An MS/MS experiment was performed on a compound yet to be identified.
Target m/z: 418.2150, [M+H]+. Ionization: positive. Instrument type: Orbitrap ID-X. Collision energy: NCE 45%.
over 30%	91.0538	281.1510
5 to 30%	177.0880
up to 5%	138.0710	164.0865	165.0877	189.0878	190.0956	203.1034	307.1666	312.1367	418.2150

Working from [M+H]+: M = 418.2150 - 1.0073 = 417.2077 Da.
Of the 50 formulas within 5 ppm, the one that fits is C23H24FN7 (0.0 ppm, RDBE 15).
Here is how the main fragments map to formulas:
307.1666 C17H19N6+, loss of C6H6FN
281.1510 C15H17N6+, loss of C8H8FN
177.0880 C7H9N6+, loss of C16H16FN
138.0710 C8H9FN+, loss of C15H16N6
91.0538 C7H7+, loss of C16H18FN7; benzyl/tropylium
We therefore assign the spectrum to Cn1ncc2c(NCc3ccccc3)nc(N3CCN(c4ccc(F)cc4)CC3)nc21, a compound of formula C23H24FN7.
